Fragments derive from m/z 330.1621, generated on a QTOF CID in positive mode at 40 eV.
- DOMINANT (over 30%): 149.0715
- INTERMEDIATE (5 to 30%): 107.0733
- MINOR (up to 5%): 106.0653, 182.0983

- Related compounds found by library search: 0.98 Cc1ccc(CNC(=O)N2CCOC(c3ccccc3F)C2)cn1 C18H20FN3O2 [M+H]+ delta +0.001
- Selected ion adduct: [M+H]+
- What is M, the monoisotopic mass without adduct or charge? 329.1540
- what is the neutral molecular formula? C18H20FN3O2
- Which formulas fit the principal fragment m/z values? 107.0733 C7H9N+
- Functional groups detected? urea, benzene ring, pyridine, morpholine, aryl fluoride
- Elucidated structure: Cc1ccc(CNC(=O)N2CCOC(c3cccc(F)c3)C2)cn1
